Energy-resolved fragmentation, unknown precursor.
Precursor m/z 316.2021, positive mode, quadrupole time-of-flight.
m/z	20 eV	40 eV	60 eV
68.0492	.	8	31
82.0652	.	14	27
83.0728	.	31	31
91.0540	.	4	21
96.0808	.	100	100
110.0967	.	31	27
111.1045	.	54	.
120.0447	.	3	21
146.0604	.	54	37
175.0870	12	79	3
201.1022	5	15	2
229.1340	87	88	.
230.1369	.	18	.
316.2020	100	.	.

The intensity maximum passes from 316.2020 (C18H26N3O2+) at low energy to 96.0808 (C6H10N+) at high energy.
1. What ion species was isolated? [M+H]+
2. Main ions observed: 229.1340 C14H17N2O+; 201.1022 C12H13N2O+; 175.0870 C10H11N2O+; 146.0604 C9H8NO+; 120.0447 C7H6NO+; 111.1045 C7H13N+; 110.0967 C7H12N+; 96.0808 C6H10N+
3. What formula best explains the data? C18H25N3O2
4. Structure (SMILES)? C1(C)C(N2CCOCC2)CCN1CCOc1ccccc1C#N
